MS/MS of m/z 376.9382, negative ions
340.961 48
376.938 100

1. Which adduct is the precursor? [M+Cl]-
2. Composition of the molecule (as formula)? C12H11BrN2O3S
3. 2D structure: O=C(NCCNC(=O)c1cccs1)c1ccc(Br)o1
4. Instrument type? Orbitrap ID-X
5. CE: NCE 15%
